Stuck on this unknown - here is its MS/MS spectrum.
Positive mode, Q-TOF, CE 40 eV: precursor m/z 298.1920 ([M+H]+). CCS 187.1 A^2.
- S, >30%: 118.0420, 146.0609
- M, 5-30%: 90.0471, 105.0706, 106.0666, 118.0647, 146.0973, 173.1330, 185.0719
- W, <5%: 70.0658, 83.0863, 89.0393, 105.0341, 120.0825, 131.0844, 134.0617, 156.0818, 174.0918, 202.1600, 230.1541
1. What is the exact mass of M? 297.1841
2. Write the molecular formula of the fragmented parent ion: C18H24N3O+
3. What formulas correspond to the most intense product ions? 185.0719 C11H9N2O+, 146.0973 C10H12N+, 146.0609 C9H8NO+, 120.0825 C8H10N+, 118.0647 C8H8N+, 106.0666 C7H8N+, 105.0341 C7H5O+, 90.0471 C7H6+
4. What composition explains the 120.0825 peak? C8H10N+
5. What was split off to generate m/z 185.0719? C7H15N
6. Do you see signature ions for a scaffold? 105.0341 = benzoyl
7. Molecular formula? C18H23N3O
8. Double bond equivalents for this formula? 9
9. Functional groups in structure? amide; benzene ring; imidazole
10. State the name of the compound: 1-{[4-(2,2,3,3-tetramethylazetidine-1-carbonyl)phenyl]methyl}-1H-imidazole
11. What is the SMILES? C1(C)(C)CN(C(=O)c2ccc(Cn3ccnc3)cc2)C1(C)C
